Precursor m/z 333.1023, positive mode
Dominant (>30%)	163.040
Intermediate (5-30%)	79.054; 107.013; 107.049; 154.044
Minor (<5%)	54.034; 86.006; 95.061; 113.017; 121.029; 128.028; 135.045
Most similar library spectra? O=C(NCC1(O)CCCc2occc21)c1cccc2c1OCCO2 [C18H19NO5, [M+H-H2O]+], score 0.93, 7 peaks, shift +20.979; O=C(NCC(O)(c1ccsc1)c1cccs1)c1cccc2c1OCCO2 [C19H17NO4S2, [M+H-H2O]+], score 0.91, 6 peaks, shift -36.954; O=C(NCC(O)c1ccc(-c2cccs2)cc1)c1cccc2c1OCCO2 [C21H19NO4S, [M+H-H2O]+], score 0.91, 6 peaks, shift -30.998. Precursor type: [M+H]+. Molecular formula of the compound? C15H16N4O3S. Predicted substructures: amide; benzene ring. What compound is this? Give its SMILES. Cc1nnc(N2CC(NC(=O)c3cccc4c3OCCO4)C2)s1. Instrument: Orbitrap ID-X. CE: NCE 60.
